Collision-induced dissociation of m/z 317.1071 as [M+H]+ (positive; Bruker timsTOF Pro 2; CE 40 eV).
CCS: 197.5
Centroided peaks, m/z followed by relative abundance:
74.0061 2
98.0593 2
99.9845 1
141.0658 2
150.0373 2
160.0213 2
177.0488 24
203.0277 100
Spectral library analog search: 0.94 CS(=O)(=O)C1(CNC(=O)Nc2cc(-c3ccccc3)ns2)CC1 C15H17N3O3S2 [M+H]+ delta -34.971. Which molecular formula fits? C15H16N4O2S. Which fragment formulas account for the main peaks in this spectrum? 203.0277 C10H7N2OS+, 177.0488 C9H9N2S+. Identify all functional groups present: lactam, urea, benzene ring. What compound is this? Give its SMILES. O=C1CCC(NC(=O)Nc2cc(-c3ccccc3)ns2)CN1.
